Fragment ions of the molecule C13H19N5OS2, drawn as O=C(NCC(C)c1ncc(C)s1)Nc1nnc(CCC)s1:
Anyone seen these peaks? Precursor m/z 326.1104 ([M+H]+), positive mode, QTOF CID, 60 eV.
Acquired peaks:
Dominant: 69.008 [C2HN2O+], 73.011, 112.022 [C5H6NS+], 126.038 [C6H8NS+], 127.046 [C6H9NS+], 128.053 [C6H10NS+], 140.054 [C7H10NS+]
Intermediate: 70.065 [C4H8N+], 75.001, 84.986 [C2HN2S+], 85.011, 100.022 [C4H6NS+], 100.981, 102.037, 113.029 [C5H7NS+], 127.033 [C5H7N2S+], 141.000 [C4H3N3OS+], 144.060 [C5H10N3S+], 170.039 [C6H8N3OS+], 183.059 [C8H11N2OS+]
